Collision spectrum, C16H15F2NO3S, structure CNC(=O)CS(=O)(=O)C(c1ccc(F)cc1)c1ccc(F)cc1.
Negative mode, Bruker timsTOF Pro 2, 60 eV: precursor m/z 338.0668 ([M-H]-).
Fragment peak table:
strong (>30%): 63.9634 [O2S-] 193.0445 201.0517 [C13H7F2-] 215.0681
medium (5-30%): 95.0304 [C6H4F-] 195.0613 213.0516
weak (<5%): 134.9987 [C3H5NO3S-]
Collision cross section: 173.4
